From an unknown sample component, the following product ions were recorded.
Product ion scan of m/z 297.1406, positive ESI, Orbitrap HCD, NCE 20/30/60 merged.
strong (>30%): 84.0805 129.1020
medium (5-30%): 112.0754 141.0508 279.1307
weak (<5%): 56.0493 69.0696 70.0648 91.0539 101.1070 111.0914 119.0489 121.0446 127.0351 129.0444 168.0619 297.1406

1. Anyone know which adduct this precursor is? [M+H]+
2. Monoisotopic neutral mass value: 296.1336
3. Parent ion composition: C15H19F2N2O2+
4. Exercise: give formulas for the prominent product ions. 141.0508 C8H7F2+, 129.1020 C6H13N2O+, 84.0805 C5H10N+
5. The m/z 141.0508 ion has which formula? C8H7F2+
6. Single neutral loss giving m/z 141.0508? C7H12N2O2
7. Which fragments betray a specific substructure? 91.0539 = benzyl/tropylium
8. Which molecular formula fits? C15H18F2N2O2
9. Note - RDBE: 7
10. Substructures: amide, lactam, benzene ring, aryl fluoride
11. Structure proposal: O=C(CCc1cccc(F)c1F)NC1CCCCNC1=O
